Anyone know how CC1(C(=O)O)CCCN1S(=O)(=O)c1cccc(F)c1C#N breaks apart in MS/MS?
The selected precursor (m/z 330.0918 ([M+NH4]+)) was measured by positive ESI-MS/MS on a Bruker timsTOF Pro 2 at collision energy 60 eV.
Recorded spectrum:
MINOR: 183.983
INTERMEDIATE: 82.064 [C5H8N+]; 139.997 [C6H3FNS+]
DOMINANT: 100.019; 120.025 [C7H3FN+]; 148.031
